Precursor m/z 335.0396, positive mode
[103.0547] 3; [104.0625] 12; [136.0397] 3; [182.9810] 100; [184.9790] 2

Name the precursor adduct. [M+H]+
What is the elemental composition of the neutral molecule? C15H15BrN2O2
Looking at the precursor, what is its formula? C15H16BrN2O2+
functional_groups: amide; benzene ring; pyridine; aryl bromide
Assigned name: N-[(4-bromo-2-methylphenyl)methyl]-6-methyl-4-oxo-1,4-dihydropyridine-3-carboxamide
Which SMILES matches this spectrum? Cc1cc(=O)c(C(=O)NCc2ccc(Br)cc2C)c[nH]1
Which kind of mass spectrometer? Bruker timsTOF Pro 2
Which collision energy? 40 eV
CCS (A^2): 177.3
